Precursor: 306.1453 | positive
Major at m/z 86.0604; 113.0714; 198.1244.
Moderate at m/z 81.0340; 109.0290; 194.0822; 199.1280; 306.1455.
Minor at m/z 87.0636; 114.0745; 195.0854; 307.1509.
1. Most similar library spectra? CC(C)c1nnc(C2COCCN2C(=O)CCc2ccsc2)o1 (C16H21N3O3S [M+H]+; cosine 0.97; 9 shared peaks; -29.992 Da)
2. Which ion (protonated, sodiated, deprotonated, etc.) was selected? [M+H]+
3. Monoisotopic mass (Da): 305.1376
4. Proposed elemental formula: C15H19N3O4
5. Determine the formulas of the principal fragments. 198.1244 C9H16N3O2+, 113.0714 C5H9N2O+, 86.0604 C4H8NO+
6. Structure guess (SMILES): c1(CC(=O)N2CCOCC2c2nnc(C(C)C)o2)ccoc1
7. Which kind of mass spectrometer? Bruker timsTOF Pro 2
8. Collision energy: 20 eV
9. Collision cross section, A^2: 168.2
